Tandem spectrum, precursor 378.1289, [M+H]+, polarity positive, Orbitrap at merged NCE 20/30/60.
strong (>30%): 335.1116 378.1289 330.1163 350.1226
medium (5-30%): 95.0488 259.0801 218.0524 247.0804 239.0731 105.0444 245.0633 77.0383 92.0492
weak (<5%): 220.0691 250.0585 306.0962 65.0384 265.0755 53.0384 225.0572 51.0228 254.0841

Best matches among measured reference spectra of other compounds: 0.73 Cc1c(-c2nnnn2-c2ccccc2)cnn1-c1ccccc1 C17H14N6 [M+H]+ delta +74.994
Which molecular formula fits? C16H14F3N7O
Write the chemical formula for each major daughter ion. 220.0691 C8H9F3N3O+, 77.0383 C6H5+
Present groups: benzene ring; morpholine; pyrimidine; trifluoromethyl
Please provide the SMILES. FC(F)(F)c1nc(N2CCOCC2)ncc1-c1nnnn1-c1ccccc1
